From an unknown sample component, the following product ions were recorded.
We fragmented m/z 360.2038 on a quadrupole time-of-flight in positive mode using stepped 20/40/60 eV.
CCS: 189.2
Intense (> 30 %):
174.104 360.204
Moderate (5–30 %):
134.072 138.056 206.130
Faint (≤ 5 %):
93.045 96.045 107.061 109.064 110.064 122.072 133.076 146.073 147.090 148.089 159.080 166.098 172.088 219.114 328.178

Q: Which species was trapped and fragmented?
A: [M+H]+
Q: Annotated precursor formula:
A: C18H26N5O3+
Q: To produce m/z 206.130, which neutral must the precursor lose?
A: C7H10N2O2
Q: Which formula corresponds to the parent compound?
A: C18H25N5O3
Q: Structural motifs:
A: amide; methoxy; aniline nitrogen; pyrrolidine; pyrimidine
Q: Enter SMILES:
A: CCc1nc(C(=O)NCC2CC(OC)CN2c2cc(C)ncn2)c(C)o1
